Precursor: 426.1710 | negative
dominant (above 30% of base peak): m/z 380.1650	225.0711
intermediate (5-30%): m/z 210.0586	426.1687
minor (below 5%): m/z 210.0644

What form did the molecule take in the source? [M+HCOO]-. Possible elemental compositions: C18H27N3O4S (+1.5 ppm), C13H25ClF5N5 (+2.4 ppm), C21H23F4NO (+3.2 ppm), C23H24FNO3 (-3.2 ppm), C17H26F3NO5 (-9.2 ppm); 73 CHNOPSFCl formulas within 10 ppm. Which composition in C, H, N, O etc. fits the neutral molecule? C18H27N3O4S. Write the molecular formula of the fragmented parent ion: C19H28N3O6S-. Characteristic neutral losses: CH2O2 (formic acid from the adduct) to 380.1650. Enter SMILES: CN1CCCc2ccc(S(=O)(=O)N3CCC(C(=O)NCCO)CC3)cc21. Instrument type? Bruker timsTOF Pro 2. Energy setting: 20/40/60 eV combined. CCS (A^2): 195.1.
